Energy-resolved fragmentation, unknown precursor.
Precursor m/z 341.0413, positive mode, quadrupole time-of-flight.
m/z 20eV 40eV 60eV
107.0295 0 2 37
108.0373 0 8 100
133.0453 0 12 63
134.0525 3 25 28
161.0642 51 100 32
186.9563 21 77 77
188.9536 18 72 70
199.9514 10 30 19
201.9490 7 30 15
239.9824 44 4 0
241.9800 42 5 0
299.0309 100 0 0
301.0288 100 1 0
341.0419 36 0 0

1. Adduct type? [M+H]+
2. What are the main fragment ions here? 299.0309 C11H13BrFN4+; 186.9563 C7H5BrF+; 108.0373 C7H5F+; 107.0295 C7H4F+
3. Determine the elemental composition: C13H14BrFN4O
4. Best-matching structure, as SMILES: CC(=O)N(C)Cc1cn(Cc2cc(Br)ccc2F)nn1
